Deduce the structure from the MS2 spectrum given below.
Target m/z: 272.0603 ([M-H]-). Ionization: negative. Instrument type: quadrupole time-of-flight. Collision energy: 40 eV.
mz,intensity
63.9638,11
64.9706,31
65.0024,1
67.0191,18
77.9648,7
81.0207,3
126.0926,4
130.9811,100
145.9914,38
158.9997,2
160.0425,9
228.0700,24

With [M-H]- as the ion type, we get M = 272.0603 + 1.0073 = 273.0676.
Got 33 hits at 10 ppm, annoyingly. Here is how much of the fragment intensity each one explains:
C11H15NO5S +1.8 ppm, 100%
C8H16FNO6S -2.4 ppm, 99%
C9H17F2NO2S2 +2.6 ppm, 99%
C9H12FN5O2S -7.3 ppm, 100%
Fragment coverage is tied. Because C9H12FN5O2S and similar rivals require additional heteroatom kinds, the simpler C11H15NO5S is chosen (+1.8 ppm; RDBE 5).
Annotated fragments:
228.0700 C10H14NO3S-, loss of carbon dioxide (CO2)
160.0425 C6H10NO2S-, loss of C5H4O3
145.9914 C4H4NO3S-, loss of C7H10O2
130.9811 C4H3O3S-, loss of C7H11NO2
67.0191 C4H3O-, loss of C7H11NO4S
64.9706 HO2S-, loss of C11H13NO3
63.9638 O2S-, loss of C11H14NO3
Compound: CC1CC(C(=O)O)CN(S(=O)(=O)c2ccoc2)C1; Formula: C11H15NO5S
